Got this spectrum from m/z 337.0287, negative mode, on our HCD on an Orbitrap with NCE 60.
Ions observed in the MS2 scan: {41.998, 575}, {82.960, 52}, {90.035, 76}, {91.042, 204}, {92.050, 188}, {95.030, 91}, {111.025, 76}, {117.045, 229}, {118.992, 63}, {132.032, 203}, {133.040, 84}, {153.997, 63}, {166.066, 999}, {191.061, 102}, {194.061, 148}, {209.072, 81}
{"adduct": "[M-H]-", "precursor_ion": "C14H10FN2O5S-", "formula": "C14H11FN2O5S", "rdbe": "10", "groups": "carboxylic acid, amide, aniline nitrogen, sulfonamide, benzene ring, aryl fluoride", "smiles": "NC(=O)c1ccccc1NS(=O)(=O)c1ccc(C(=O)O)cc1F"}
